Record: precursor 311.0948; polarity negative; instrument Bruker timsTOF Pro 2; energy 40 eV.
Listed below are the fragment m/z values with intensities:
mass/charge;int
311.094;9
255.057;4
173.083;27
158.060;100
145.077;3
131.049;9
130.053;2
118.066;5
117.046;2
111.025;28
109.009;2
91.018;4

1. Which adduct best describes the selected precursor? [M-H]-
2. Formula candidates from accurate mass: C16H13FN4O2 (-0.6 ppm), C15H18ClFN2O2 (-6.4 ppm), C18H16O5 (+7.4 ppm), C16H18F2O2S (+8.1 ppm), C17H22Cl2O (-8.6 ppm); 50 CHNOPSFCl formulas within 10 ppm
3. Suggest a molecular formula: C16H13FN4O2
4. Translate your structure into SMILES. Cn1cnc(-c2ccc(NC(=O)c3ccc(F)cc3O)cc2)n1
